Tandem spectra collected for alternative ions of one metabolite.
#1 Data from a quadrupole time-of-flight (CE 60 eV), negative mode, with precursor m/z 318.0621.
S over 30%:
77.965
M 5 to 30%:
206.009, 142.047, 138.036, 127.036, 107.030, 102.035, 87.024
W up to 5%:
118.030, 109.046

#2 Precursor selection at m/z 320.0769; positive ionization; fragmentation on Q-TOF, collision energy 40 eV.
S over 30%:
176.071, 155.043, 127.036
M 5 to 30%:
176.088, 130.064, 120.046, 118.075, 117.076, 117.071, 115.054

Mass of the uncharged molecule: 319.0694 from 318.0621 as [M-H]-, 319.0696 from 320.0769 as [M+H]+.
formula: C13H15F2NO4S
fragments: from the [M-H]- precursor, 206.009 C7H6F2NO2S-, 127.036 C7H5F2-, 107.030 C7H4F-, 87.024 C7H3-, 77.965 NO2S-
smiles: Cc1ccc(S(=O)(=O)NC2CCC(C(=O)O)C2)c(F)c1F
